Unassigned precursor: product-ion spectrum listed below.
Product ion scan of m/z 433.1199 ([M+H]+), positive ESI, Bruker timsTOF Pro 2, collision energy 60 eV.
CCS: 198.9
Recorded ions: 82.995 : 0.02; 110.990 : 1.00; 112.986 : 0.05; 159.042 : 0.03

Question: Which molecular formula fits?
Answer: C22H19F3N2O2S
Question: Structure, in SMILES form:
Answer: C(F)(F)(F)c1cccc(CNC(=O)C(Cc2ccccc2)NC(=O)c2cccs2)c1
